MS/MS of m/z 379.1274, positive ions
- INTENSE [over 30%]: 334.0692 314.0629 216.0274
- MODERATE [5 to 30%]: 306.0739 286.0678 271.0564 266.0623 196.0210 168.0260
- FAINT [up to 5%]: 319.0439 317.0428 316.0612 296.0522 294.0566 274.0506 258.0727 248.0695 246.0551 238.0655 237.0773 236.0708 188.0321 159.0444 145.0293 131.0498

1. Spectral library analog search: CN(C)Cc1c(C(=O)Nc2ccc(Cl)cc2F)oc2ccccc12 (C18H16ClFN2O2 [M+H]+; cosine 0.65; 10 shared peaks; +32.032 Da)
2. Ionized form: [M+H]+
3. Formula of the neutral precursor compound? C19H17F3N2O3
4. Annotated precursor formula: C19H18F3N2O3+
5. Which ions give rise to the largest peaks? 334.0692 C17H11F3NO3+, 314.0629 C17H10F2NO3+, 306.0739 C16H11F3NO2+, 286.0678 C16H10F2NO2+, 168.0260 C8H4F2NO+
6. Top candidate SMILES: CN(C)Cc1c(C(=O)Nc2ccc(O)c(C(F)(F)F)c2)oc2ccccc12
7. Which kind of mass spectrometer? Bruker timsTOF Pro 2
8. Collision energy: 40 eV
9. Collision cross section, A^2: 190.5
